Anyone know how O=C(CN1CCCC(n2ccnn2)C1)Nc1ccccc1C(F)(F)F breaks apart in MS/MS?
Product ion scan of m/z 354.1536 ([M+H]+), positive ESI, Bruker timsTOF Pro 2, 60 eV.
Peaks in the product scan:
M/Z | Relative | label
68.051 | 7 | C4H6N+
77.039 | 3 | C6H5+
80.050 | 7 | 
81.058 | 5 | 
82.066 | 5 | C5H8N+
84.082 | 6 | C5H10N+
94.066 | 9 | C6H8N+
96.081 | 100 | C6H10N+
112.077 | 5 | C6H10NO+
116.087 | 7 | 
127.036 | 26 | 
134.041 | 5 | 
154.047 | 35 | 
166.047 | 4 | C9H6F2N+
174.054 | 5 | C8H7F3N+
CCS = 179.6
